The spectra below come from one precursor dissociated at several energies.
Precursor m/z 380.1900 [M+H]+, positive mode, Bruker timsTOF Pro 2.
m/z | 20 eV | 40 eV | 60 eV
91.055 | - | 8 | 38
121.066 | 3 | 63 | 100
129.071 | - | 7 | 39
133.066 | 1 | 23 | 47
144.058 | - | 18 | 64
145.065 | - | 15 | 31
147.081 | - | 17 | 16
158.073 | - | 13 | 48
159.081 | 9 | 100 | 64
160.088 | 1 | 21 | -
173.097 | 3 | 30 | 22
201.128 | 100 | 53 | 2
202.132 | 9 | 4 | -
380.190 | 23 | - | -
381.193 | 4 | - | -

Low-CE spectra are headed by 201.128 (C14H17O+); high-CE spectra are headed by 121.066 (C8H9O+).
1. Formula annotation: C20H29NO4S
2. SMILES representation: COc1ccc(C2(C(=O)NC(C)CCS(C)(=O)=O)CC3(CCC3)C2)cc1
3. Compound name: N-(4-methanesulfonylbutan-2-yl)-2-(4-methoxyphenyl)spiro[3.3]heptane-2-carboxamide
